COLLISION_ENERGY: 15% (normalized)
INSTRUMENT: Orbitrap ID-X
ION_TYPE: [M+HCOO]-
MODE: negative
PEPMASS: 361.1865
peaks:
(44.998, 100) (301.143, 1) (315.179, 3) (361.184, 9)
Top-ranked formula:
C16H28O6
Main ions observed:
44.998 CHO2-
Substructures:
alcohol, glycoside
Structure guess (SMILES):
CC(C)=CC1C(COC2OC(CO)C(O)C(O)C2O)C1(C)C
